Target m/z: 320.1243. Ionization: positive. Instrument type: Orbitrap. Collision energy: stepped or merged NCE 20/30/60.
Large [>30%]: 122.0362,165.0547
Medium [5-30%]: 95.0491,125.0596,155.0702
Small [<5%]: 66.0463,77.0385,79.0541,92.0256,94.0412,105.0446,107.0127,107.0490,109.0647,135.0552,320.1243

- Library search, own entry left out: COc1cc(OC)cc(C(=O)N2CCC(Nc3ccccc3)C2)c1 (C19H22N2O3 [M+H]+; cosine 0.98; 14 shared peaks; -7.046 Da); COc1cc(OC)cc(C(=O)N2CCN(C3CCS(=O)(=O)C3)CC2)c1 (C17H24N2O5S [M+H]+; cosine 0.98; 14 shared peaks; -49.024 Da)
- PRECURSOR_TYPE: [M+H]+
- Identify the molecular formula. C15H17N3O5
- Resolved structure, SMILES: c1c(OC)cc(C(=O)N2CCC3(C2)NC(=O)NC3=O)cc1OC
